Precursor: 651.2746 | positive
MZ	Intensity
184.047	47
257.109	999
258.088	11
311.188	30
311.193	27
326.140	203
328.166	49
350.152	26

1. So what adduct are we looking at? [2M+H]+
2. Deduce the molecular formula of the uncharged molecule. C17H16FN5O
3. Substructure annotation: amide, benzene ring, pyridine, pyrrolidine, aryl fluoride
4. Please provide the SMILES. N1(C(=O)c2cnc3ccc(F)cc3c2)CCCC1Cn1ccnn1
5. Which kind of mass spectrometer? Bruker timsTOF Pro 2
6. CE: 40 eV
7. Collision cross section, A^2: 237.9
